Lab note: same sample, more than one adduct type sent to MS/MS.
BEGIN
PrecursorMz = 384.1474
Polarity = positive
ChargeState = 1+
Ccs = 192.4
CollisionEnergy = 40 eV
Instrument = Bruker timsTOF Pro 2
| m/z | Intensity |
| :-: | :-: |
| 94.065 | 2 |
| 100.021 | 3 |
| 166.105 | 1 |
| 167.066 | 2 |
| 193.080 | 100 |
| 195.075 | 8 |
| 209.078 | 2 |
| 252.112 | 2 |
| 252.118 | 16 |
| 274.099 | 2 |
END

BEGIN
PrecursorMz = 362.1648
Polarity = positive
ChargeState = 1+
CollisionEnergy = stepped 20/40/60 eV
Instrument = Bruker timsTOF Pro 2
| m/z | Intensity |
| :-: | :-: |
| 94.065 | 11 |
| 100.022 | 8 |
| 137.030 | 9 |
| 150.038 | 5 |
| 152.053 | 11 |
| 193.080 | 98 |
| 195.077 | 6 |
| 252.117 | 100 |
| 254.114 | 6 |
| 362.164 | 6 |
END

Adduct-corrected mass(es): 361.1582 from 384.1474 as [M+Na]+; 361.1575 from 362.1648 as [M+H]+.
Formula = C17H23N5O2S
Fragments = from the [M+H]+ precursor, 252.117 C12H18N3OS+, 193.080 C10H13N2S+, 152.053 C8H10NS+, 137.030 C7H7NS+, 94.065 C6H8N+
Smiles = CC(=O)NC1(c2nc(C)cs2)CCN(C(C)c2nc(C3CC3)no2)C1
